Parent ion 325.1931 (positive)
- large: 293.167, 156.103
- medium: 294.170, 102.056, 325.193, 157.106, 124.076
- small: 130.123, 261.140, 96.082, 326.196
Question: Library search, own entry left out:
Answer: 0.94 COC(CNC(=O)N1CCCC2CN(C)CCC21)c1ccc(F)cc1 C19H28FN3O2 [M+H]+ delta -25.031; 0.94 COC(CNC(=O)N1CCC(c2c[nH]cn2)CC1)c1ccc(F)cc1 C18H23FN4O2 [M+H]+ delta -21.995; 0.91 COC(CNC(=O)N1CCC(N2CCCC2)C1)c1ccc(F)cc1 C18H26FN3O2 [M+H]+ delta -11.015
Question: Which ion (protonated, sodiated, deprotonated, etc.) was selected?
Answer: [M+H]+
Question: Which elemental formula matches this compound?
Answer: C17H25FN2O3
Question: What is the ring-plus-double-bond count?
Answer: 6
Question: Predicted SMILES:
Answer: COCC1CCCN(C(=O)NCC(OC)c2ccc(F)cc2)C1
Question: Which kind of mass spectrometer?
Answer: Bruker timsTOF Pro 2
Question: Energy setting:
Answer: 20 eV
Question: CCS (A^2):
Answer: 173.7
